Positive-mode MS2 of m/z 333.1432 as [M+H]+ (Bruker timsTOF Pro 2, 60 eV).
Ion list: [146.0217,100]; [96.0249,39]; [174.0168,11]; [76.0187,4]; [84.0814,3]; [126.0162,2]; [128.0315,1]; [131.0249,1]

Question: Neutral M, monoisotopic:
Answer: 332.1348
Question: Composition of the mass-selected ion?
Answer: C15H20F3N2O3+
Question: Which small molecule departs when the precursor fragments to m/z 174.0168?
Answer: C8H17NO2
Question: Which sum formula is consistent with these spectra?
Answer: C15H19F3N2O3
Question: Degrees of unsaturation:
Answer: 6
Question: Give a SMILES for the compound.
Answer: c1cnc(C(F)(F)F)c(C(=O)N2CC(COC)OC(C)(C)C2)c1
